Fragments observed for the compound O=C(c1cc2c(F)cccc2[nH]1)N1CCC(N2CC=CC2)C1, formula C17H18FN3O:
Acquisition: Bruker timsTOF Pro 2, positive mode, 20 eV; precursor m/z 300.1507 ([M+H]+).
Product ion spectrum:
mz 300.1515 abund 999 [C17H19FN3O+]
mz 139.1235 abund 262 [C8H15N2+]
mz 231.0934 abund 251 [C13H12FN2O+]
mz 162.0357 abund 132 [C9H5FNO+]
mz 165.1029 abund 101 [C9H13N2O+]
mz 272.1196 abund 94 [C15H15FN3O+]
mz 137.1073 abund 38 [C8H13N2+]
mz 96.0443 abund 37 [C5H6NO+]
mz 137.0714 abund 33 [C7H9N2O+]
mz 136.0557 abund 33 [C8H7FN+]
mz 111.0915 abund 21 [C6H11N2+]
